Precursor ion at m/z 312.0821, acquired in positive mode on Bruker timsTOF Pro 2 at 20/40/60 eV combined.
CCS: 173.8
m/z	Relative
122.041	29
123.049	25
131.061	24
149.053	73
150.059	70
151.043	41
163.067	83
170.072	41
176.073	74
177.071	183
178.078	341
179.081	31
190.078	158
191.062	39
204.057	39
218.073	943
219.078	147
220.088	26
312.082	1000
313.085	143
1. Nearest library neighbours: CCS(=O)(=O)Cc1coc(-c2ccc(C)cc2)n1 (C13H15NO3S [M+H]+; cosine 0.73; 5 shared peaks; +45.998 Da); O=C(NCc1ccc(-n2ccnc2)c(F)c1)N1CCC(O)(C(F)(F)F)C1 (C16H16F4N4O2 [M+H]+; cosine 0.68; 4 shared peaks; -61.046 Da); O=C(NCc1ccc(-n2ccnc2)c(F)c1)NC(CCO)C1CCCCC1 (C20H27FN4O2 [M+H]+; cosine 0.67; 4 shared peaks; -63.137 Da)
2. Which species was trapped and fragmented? [M+H]+
3. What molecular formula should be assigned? C13H14FN3O3S
4. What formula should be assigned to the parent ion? C13H15FN3O3S+
5. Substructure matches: amide, sulfone, benzene ring, pyrazole, aryl fluoride
6. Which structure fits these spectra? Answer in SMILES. CCS(=O)(=O)CC(=O)Nc1ccc(-n2cccn2)c(F)c1
